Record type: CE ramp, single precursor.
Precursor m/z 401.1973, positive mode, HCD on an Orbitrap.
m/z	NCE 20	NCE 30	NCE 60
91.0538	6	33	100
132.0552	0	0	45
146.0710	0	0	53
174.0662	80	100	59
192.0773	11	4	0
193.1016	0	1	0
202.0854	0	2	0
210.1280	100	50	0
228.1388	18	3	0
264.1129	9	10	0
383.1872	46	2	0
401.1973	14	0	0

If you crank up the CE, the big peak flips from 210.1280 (C15H16N+) to 91.0538 (C7H7+).
Adduct: [M+H]+
Fragments: 383.1872 C24H23N4O+; 228.1388 C15H18NO+; 210.1280 C15H16N+; 174.0662 C9H8N3O+; 146.0710 C8H8N3+; 132.0552 C7H6N3+; 91.0538 C7H7+
Formula: C24H24N4O2
Smiles: O=C(CCc1nc2ncccc2[nH]1)N(Cc1ccccc1)CC(O)c1ccccc1
